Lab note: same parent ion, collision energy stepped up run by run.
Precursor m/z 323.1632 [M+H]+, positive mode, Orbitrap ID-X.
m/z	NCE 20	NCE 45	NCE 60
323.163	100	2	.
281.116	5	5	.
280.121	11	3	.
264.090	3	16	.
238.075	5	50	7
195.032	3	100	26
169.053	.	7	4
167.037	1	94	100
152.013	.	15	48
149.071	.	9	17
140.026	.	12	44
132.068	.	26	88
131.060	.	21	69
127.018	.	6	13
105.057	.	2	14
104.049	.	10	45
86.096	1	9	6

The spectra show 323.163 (C16H24ClN4O+) as the strongest signal at low energy, with 167.037 (C8H8ClN2+) taking its place at high energy.
Question: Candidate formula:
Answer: C16H23ClN4O
Question: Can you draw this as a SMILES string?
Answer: CC(C)N1CCN(C(=O)c2cc(NC3CC3)ncc2Cl)CC1
